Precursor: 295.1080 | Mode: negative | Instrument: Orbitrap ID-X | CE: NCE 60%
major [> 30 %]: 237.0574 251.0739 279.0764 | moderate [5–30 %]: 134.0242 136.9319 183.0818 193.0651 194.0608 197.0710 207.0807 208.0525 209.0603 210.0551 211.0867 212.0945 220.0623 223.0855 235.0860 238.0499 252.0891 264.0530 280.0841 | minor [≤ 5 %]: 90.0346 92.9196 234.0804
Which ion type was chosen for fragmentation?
[M-H]-
What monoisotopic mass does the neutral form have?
296.1161
What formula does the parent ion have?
C17H15N2O3-
Assign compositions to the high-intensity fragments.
280.0841 C16H12N2O3-, 279.0764 C16H11N2O3-, 252.0891 C15H12N2O2-
Deduce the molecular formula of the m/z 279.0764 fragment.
C16H11N2O3-
Parent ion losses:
CH3 (a methyl radical) to 280.0841
Identify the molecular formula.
C17H16N2O3
How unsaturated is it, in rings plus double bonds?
11
Into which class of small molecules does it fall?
Azoles / Pyrazoles
Identify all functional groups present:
phenol, methoxy, benzene ring, pyrazole
2D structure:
COc1ccc(-c2c(-c3ccc(O)cc3O)n[nH]c2C)cc1
